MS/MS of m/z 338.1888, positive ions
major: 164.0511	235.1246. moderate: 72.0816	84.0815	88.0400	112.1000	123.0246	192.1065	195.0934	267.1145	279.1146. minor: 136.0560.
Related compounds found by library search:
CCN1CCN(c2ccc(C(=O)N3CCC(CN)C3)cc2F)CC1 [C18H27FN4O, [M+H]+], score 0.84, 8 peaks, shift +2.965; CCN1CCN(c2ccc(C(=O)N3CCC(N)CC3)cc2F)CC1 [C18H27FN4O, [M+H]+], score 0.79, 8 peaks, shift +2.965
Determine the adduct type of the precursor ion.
[M+H]+
Candidate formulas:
C16H29ClFNO3 (-1.4 ppm), C17H24FN3O3 (+4.0 ppm), C14H25F6NO (-7.4 ppm); 31 CHNOPSFCl formulas within 10 ppm
Chemical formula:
C17H24FN3O3
Can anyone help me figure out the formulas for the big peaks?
279.1146 C14H16FN2O3+, 267.1145 C13H16FN2O3+, 235.1246 C13H16FN2O+, 195.0934 C10H12FN2O+, 164.0511 C9H7FNO+, 123.0246 C7H4FO+, 88.0400 C3H6NO2+, 72.0816 C4H10N+
Substructures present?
carboxylic acid, amide, tertiary amine, aniline nitrogen, benzene ring, piperazine, aryl fluoride
What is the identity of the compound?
3-{1-[4-(4-ethylpiperazin-1-yl)-3-fluorophenyl]-N-methylformamido}propanoic acid
Structural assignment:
N(C)(CCC(=O)O)C(=O)c1ccc(N2CCN(CC)CC2)c(F)c1
MS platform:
Bruker timsTOF Pro 2
CE:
40 eV
Collision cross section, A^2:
191.7
